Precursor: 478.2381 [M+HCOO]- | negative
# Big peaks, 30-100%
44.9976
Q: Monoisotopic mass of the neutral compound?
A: 433.2399
Q: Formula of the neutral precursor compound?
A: C23H35N3O3S
Q: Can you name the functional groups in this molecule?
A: amide; tertiary amine; morpholine; thiophene
Q: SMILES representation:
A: O=C(NCCCN1CCOCC1)C1CCc2sc(C(=O)N3CCCCCC3)cc2C1
Q: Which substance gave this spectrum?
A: 2-(AZEPANE-1-CARBONYL)-N-[3-(MORPHOLIN-4-YL)PROPYL]-4,5,6,7-TETRAHYDRO-1-BENZOTHIOPHENE-5-CARBOXAMIDE
Q: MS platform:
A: Orbitrap ID-X
Q: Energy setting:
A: 20% (normalized)
